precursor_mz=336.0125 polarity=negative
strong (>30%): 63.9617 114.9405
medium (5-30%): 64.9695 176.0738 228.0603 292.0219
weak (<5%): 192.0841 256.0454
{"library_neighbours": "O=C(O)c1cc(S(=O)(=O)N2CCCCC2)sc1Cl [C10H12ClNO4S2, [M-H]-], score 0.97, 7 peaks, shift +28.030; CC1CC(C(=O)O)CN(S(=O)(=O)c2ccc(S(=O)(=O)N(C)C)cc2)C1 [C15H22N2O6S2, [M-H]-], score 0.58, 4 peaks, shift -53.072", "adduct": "[M-H]-", "formula": "C12H16ClNO4S2", "precursor_ion": "C12H15ClNO4S2-", "fragments": "176.0738 C7H14NO2S-; 114.9405 C4ClS-; 63.9617 O2S-", "groups": "carboxylic acid, sulfonamide, piperidine, thiophene, aryl chloride", "smiles": "CC1CC(C)CN(S(=O)(=O)c2cc(C(=O)O)c(Cl)s2)C1", "instrument": "Orbitrap ID-X", "collision_energy": "NCE 15/20/60 merged"}
